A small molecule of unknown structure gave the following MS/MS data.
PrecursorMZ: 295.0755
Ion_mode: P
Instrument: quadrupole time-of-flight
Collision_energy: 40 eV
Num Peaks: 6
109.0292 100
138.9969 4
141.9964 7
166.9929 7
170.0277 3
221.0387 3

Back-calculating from [M+H]+, 295.0755 - 1.0073 yields a neutral mass of 294.0682 Da.
A 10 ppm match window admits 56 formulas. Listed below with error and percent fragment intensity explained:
C12H12FN4O2P +0.1 ppm, 100%
C11H8F2N6O2 +1.8 ppm, 97%
C13H14N2O4S +2.7 ppm, 100%
C10H13ClF2N4O2 -4.4 ppm, 98%
C8H15ClN6O2S +5.6 ppm, 100%
Fragment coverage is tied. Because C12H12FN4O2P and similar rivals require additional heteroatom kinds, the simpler C13H14N2O4S is chosen (+2.7 ppm; RDBE 8).
Explaining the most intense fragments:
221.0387 C10H9N2O2S+, loss of C3H6O2
166.9929 C6H3N2O2S+, loss of C7H12O2
141.9964 C5H4NO2S+, loss of C8H11NO2
138.9969 C5H3N2OS+, loss of C8H12O3
109.0292 C6H5O2+, loss of C7H10N2O2S
Annotated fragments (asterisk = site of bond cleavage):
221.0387 *c1csc(CNC(=O)c2ccc(C)o2)n1
166.9929 *C(=O)NCc1nc(C(*)=O)cs1
109.0292 *C(=O)c1ccc(C)o1
It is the C13H14N2O4S compound drawn as s1cc(C(=O)OCC)nc1CNC(=O)c1ccc(C)o1.
